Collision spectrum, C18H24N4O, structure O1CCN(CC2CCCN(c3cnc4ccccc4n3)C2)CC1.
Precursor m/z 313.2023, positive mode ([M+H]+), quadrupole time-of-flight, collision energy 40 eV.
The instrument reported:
- Abundant (> 30 %): 172.087 [C10H10N3+]; 226.135 [C14H16N3+]
- Less abundant (5–30 %): 100.076 [C5H10NO+]; 131.062 [C8H7N2+]; 158.072 [C9H8N3+]
- Low abundance (≤ 5 %): 129.046 [C8H5N2+]; 198.103 [C12H12N3+]
Ion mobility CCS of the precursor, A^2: 170.3
